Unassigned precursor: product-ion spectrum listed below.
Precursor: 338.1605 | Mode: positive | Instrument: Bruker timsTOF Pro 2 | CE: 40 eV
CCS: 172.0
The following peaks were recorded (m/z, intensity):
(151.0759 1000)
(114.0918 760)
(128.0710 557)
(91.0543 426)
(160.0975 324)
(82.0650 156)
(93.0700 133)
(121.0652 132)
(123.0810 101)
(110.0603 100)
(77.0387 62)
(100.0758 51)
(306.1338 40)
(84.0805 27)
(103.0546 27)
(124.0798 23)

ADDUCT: [M+H]+
NEUTRAL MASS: 337.1525
PRECURSOR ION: C17H24NO6+
FRAGMENTS: 160.0975 C7H14NO3+; 151.0759 C9H11O2+; 128.0710 C6H10NO2+; 121.0652 C8H9O+; 114.0918 C6H12NO+; 93.0700 C7H9+; 91.0543 C7H7+; 82.0650 C5H8N+
DIAGNOSTIC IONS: 91.0543 = benzyl/tropylium, 77.0387 = phenyl
FORMULA: C17H23NO6
RDBE: 7
GROUPS: carboxylic acid; amide; methoxy; benzene ring; pyrrolidine
SMILES: COCC1(C(=O)O)CCCN1C(=O)Cc1c(OC)cccc1OC
